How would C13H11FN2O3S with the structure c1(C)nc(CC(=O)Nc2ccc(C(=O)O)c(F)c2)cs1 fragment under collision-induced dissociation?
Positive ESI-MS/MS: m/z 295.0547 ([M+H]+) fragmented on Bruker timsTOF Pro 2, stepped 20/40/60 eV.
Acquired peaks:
70.9953 / 41;
83.0299 / 3;
90.0333 / 2 C6H4N+;
110.0396 / 9 C6H5FN+;
112.0216 / 100 C5H6NS+;
114.0172 / 5;
131.0485 / 3;
137.0413 / 3;
138.0352 / 62 C7H5FNO+;
140.0168 / 14 C6H6NOS+;
165.0364 / 4;
295.0562 / 18 C13H12FN2O3S+
